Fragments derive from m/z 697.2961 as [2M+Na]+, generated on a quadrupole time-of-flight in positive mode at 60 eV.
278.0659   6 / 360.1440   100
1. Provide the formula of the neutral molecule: C18H19N5O2
2. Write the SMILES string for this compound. N(C(=O)c1nc2ncccn2n1)c1ccc(OC2CCCCC2)cc1
